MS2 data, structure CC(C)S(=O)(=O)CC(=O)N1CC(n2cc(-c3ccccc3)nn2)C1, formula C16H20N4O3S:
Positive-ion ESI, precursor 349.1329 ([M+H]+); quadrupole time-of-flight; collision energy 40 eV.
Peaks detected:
68.050 86
81.033 53
91.054 117
96.045 67
97.052 52
98.060 293
103.054 36
115.054 41
116.050 270
117.070 70
118.065 51
129.071 86
130.065 77
144.081 125
146.072 999
156.081 152
166.084 246
171.092 74
172.088 150
202.100 41
